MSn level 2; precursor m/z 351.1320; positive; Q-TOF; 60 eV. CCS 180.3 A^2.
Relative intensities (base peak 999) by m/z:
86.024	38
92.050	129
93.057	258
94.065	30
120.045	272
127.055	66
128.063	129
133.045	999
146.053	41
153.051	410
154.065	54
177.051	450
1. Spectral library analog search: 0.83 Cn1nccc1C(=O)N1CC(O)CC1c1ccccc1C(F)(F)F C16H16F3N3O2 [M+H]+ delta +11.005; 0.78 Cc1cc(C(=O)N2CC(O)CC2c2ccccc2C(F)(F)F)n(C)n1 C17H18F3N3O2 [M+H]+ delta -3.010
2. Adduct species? [M+H]+
3. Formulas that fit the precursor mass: C13H20F6N2S (-1.2 ppm), C18H17F3N2O2 (+1.5 ppm), C13H23F4O4P (-6.5 ppm); 88 CHNOPSFCl formulas within 10 ppm
4. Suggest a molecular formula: C18H17F3N2O2
5. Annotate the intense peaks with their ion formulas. 177.051 C11H7F2+; 153.051 C9H7F2+; 133.045 C9H6F+
6. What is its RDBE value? 10
7. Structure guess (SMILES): O=C(Cc1ccncc1)N1CC(O)CC1c1ccccc1C(F)(F)F
